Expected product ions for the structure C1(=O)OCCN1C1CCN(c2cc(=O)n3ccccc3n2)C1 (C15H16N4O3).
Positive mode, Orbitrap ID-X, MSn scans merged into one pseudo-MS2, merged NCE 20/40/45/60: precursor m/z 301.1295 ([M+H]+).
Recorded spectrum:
30-100%: 157.0970 [C7H13N2O2+]	301.1299 [C15H17N4O3+]
5-30%: 51.0229 [C4H3+]	70.0649 [C4H8N+]	78.0337 [C5H4N+]	96.0442 [C5H6NO+]	121.0394 [C6H5N2O+]	145.0394 [C8H5N2O+]	214.0976 [C12H12N3O+]
0-5%: 68.0493 [C4H6N+]	147.0551 [C8H7N2O+]	181.0972
